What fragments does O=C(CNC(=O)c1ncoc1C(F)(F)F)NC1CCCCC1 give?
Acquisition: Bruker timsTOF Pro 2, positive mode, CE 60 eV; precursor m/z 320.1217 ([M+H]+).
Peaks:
Dominant (>30%): 163.996 [C5HF3NO2+]. Intermediate (5-30%): 114.000; 136.001 [C4HF3NO+]. Minor (<5%): 86.004; 83.086 [C6H11+]; 108.006 [C3HF3N+].
